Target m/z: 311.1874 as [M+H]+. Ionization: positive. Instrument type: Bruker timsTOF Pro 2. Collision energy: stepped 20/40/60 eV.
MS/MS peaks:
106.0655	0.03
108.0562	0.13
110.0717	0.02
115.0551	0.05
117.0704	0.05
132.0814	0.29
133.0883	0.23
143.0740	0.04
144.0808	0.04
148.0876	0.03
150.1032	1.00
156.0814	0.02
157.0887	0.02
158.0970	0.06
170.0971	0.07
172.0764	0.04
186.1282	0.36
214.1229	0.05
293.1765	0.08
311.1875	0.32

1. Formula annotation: C18H22N4O
2. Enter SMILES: Cn1cc(N2CCCC(Nc3ccc4c(c3)CCC4)C2=O)cn1
